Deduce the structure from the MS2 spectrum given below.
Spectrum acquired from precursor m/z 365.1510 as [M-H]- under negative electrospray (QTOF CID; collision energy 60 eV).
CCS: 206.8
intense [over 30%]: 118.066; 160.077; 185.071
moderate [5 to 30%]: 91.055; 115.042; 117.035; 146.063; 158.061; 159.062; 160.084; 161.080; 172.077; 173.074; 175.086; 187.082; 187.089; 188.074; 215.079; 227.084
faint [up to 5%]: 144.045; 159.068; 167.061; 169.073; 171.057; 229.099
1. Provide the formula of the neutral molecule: C21H22N2O4
2. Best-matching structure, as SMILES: c12cc(C(=O)N(CCc3ccccc3)CC(=O)O)ccc1N(C(C)=O)CC2
